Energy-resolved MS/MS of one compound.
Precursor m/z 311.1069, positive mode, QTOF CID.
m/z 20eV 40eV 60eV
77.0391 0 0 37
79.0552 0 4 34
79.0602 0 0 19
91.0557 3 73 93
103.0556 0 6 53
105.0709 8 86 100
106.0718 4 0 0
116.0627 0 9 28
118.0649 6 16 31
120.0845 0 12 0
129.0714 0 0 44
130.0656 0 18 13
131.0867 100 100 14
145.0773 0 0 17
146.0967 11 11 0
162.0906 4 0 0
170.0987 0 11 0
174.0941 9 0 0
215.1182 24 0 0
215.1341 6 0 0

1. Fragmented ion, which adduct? [M+H]+
2. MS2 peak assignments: 116.0627 C9H8+, 105.0709 C8H9+, 103.0556 C8H7+, 91.0557 C7H7+, 79.0552 C6H7+, 77.0391 C6H5+
3. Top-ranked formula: C14H18N2O4S
4. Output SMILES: COCc1ccccc1CS(=O)(=O)Nc1onc(C)c1C
